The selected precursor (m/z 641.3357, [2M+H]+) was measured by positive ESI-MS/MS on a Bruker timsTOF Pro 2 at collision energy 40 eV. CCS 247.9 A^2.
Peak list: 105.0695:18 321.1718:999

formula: C19H20N4O
fragments: 321.1718 C19H21N4O+
groups: lactam, nitrile, benzene ring, pyridine
smiles: N#Cc1cccnc1NCC1CC(=O)N(CCc2ccccc2)C1
